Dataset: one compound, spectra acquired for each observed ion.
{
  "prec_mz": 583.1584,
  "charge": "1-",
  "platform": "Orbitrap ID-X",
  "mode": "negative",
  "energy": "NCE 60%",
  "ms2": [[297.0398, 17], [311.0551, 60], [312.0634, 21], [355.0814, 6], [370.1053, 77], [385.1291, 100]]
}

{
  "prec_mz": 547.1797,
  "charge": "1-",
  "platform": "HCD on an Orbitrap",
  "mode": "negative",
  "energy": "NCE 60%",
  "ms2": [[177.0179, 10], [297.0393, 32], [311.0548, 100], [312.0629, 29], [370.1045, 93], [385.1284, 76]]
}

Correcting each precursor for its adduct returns 548.1890 from 583.1584 as [M+Cl]-; 548.1870 from 547.1797 as [M-H]-.
Formula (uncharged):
C27H32O12
Can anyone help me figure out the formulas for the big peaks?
from the [M-H]- precursor, 385.1284 C21H21O7-, 370.1045 C20H18O7-, 312.0629 C17H12O6-, 311.0548 C17H11O6-, 297.0393 C16H9O6-
Predicted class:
Phenylpropanoids and polyketides > Flavonoids
Assigned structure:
Oc1c(-c2ccc(OC)cc2)oc2c(CCC(C)(C)O)c(OC3OC(CO)C(O)C(O)C3O)cc(O)c2c1=O
Which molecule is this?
Maohuoside A
